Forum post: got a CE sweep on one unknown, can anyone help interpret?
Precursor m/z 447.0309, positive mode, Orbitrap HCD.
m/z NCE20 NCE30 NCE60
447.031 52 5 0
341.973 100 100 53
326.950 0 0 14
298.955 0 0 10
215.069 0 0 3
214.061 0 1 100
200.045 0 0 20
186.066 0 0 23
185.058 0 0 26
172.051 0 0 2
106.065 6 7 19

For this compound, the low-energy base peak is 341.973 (C11H9IN3O2+) and the high-energy base peak is 214.061 (C11H8N3O2+).
1. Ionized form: [M+H]+
2. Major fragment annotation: 341.973 C11H9IN3O2+; 326.950 C10H6IN3O2+; 214.061 C11H8N3O2+; 186.066 C10H8N3O+; 185.058 C10H7N3O+; 106.065 C7H8N+
3. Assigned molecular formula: C18H15IN4O2
4. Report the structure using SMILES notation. COc1cc2c(cc1I)ncc1[nH]c(=O)n(C(C)c3ccccn3)c12
